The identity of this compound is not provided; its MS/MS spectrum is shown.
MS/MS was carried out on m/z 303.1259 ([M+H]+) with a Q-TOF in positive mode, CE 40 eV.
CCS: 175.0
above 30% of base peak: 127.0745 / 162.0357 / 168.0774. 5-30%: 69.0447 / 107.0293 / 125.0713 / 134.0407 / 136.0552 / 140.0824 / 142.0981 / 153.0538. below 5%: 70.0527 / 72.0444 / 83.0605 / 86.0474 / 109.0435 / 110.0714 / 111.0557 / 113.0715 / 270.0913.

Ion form [M+H]+; neutral M computed as 303.1259 - 1.0073 = 302.1186.
Taking C15H15FN4O2 from the 42 candidates at 10 ppm (+2.4 ppm error, RDBE 10).
With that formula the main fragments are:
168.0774 C7H10N3O2+, loss of C8H6FN
162.0357 C9H5FNO+, loss of C6H11N3O
153.0538 C6H7N3O2+, loss of C9H9FN
136.0552 C8H7FN+, loss of C7H9N3O2
134.0407 C8H5FN+, loss of C7H11N3O2
Bond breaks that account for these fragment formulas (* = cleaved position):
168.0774 *C(=O)Nc1c(C)nn(C)c1OC
162.0357 *C(=O)c1cc2c(F)cccc2[nH]1
136.0552 *c1cc2c(F)cccc2[nH]1
134.0407 *c1cc2c(F)cccc2[nH]1
Output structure COc1c(NC(=O)c2cc3c(F)cccc3[nH]2)c(C)nn1C, formula C15H15FN4O2.
